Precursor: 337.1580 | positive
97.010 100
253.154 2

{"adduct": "[M+H]+", "neutral_mass": "336.1508", "candidate_formulas": "C17H24N2O3S (-0.1 ppm), C20H20F4 (+1.8 ppm), C25H20O (-2.1 ppm), C12H19F3N6O2 (-4.3 ppm); 24 CHNOPSFCl formulas within 5 ppm", "formula": "C17H24N2O3S", "smiles": "CC1CCCCC1NC(=O)C1COCC(=O)N1Cc1cccs1", "instrument": "Orbitrap ID-X", "collision_energy": "NCE 15%"}
